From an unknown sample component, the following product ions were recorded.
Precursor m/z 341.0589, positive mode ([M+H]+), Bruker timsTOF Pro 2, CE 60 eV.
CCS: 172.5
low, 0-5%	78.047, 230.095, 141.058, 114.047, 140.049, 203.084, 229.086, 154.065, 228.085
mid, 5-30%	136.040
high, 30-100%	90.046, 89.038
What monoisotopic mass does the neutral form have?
340.0518
Annotate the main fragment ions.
136.040 C7H6NO2+; 90.046 C7H6+; 89.038 C7H5+
What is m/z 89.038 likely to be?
C7H5+
Formula:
C17H12N2O4S
Putative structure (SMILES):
O=S1(=O)c2cccc3cccc(c23)N1Cc1cccc([N+](=O)[O-])c1
State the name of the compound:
3-[(3-nitrophenyl)methyl]-2lambda6-thia-3-azatricyclo[6.3.1.0,4,12]dodeca-1(12),4,6,8,10-pentaene-2,2-dione
